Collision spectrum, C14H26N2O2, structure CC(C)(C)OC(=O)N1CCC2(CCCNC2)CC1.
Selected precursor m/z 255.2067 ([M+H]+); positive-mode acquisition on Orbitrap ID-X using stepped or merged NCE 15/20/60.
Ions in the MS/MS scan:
short	44.0495	67.0542	109.1012	124.1120	255.2070
medium	138.1277
tall	155.1543	199.1441
